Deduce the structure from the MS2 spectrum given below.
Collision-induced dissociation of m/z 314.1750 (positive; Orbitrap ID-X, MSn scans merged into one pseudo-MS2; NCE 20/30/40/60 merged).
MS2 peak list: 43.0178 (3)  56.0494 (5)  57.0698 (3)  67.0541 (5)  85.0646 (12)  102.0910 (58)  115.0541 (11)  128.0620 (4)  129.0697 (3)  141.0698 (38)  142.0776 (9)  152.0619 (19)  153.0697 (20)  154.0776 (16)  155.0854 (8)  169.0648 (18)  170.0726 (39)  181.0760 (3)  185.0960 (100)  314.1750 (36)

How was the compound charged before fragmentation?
[M+H]+
Top-ranked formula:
C19H23NO3
Present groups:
amide; methoxy; benzene ring
In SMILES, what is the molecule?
c12ccc(OC)cc1ccc(C(C)C(=O)NCC1CCCO1)c2
